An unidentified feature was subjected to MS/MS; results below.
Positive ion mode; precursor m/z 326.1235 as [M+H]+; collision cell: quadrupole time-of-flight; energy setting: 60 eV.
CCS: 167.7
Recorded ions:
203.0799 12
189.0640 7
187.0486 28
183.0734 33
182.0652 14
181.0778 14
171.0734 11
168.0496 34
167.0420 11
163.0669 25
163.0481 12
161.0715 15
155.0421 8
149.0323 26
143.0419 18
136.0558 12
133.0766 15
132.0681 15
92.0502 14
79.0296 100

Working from [M+H]+: M = 326.1235 - 1.0073 = 325.1162 Da.
Elemental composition C14H14F3N5O (+3.6 ppm, RDBE 9), picked from 44 formulas within 10 ppm.
Sub-formulas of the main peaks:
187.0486 C8H6F3N2+, loss of C6H9N3O
163.0669 C9H8FN2+, loss of C5H7F2N3O
163.0481 C6H6F3N2+, loss of C8H9N3O
161.0715 C9H9N2O+, loss of C5H6F3N3
149.0323 C5H4F3N2+, loss of C9H11N3O
143.0419 C6H5F2N2+, loss of C8H10FN3O
79.0296 C4H3N2+, loss of C10H12F3N3O
Likely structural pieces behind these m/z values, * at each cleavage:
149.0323 *C(*)c1ncc(C(F)(F)F)[nH]1
79.0296 *c1cnccn1
Spectrum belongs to 2-{3-[5-(trifluoromethyl)-1H-imidazol-2-yl]piperidine-1-carbonyl}pyrazine (C14H14F3N5O); structure given as O=C(c1cnccn1)N1CCCC(c2ncc(C(F)(F)F)[nH]2)C1.
